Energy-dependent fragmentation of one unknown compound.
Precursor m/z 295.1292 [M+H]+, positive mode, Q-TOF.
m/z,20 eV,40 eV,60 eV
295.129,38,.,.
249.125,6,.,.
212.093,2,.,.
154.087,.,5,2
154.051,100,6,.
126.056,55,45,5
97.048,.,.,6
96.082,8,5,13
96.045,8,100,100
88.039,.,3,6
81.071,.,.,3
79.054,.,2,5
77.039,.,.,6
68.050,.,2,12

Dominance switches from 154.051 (C7H8NO3+) to 96.045 (C5H6NO+) across the collision energy range.
Formula	C14H18N2O5
Smiles	O(CC(=O)N1C2CCC(C2)C1C(=O)O)Cc1cc(C)on1
